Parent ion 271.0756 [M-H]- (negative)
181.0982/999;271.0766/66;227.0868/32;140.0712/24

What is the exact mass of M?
272.0831
What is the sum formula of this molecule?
C11H16N2O4S
Annotate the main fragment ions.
227.0868 C10H15N2O2S-, 181.0982 C9H13N2O2-
double_bond_equivalents:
5
Which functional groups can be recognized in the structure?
carboxylic acid; amide; lactam; thioether
What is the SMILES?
CN1CC(C(=O)NC2(C(=O)O)CCSC2)CC1=O
Instrument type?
Bruker timsTOF Pro 2
Energy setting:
20 eV
CCS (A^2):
165.6
